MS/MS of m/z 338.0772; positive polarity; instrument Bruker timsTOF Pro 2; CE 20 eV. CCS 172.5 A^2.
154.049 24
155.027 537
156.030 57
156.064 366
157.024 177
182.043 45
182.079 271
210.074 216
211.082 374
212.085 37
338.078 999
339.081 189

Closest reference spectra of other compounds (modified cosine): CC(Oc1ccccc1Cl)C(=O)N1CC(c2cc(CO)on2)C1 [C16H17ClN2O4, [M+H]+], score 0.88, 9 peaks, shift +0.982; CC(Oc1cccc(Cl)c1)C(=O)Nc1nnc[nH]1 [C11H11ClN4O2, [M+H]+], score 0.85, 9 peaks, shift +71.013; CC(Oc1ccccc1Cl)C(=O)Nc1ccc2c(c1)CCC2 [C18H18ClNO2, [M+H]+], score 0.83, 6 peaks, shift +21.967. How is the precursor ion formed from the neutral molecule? [M+H]+. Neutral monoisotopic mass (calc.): 337.0693. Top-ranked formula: C14H15ClF3NO3. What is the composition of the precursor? C14H16ClF3NO3+. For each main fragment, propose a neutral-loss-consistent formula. 211.082 C8H12F3NO2+, 182.079 C7H11F3NO+, 156.064 C5H9F3NO+. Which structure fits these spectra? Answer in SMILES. CC(Oc1cccc(Cl)c1)C(=O)N1CCC(O)(C(F)(F)F)C1. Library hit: 2-(3-chlorophenoxy)-1-[3-hydroxy-3-(trifluoromethyl)pyrrolidin-1-yl]propan-1-one.
